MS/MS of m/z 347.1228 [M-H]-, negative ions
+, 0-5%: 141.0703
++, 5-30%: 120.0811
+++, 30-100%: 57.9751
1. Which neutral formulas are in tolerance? C21H20N2OS (+1.3 ppm), C9H23F2N6O2PS (-2.3 ppm), C12H21ClN6O4 (-3.5 ppm); 41 CHNOPSFCl formulas within 5 ppm
2. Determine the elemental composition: C21H20N2OS
3. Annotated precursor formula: C21H19N2OS-
4. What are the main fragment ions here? 57.9751 CNS-
5. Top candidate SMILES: CCN(C(=S)NC(=O)Cc1cccc2ccccc12)c1ccccc1
6. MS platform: Orbitrap ID-X
7. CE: NCE 30
